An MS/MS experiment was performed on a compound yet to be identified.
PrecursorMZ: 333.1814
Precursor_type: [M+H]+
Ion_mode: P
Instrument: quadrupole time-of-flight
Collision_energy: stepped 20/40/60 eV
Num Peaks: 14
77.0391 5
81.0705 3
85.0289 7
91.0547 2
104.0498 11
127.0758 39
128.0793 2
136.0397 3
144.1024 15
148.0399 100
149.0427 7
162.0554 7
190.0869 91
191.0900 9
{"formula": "C18H24N2O4", "smiles": "CC(C)C(NC(=O)CCC1CCCO1)c1ccc2[nH]c(=O)oc2c1"}
